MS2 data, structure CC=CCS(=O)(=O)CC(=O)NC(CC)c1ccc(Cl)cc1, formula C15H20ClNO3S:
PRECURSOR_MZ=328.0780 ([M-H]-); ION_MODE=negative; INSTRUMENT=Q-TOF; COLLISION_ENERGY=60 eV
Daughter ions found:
mz,intensity,formula
63.963,100,O2S-
77.977,55,
78.986,77,CH3O2S-
143.038,5,C9H5NO-
